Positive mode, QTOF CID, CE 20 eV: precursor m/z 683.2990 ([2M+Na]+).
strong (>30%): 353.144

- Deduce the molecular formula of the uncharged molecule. C19H20F2N2O
- Identify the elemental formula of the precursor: C38H40F4N4NaO2+
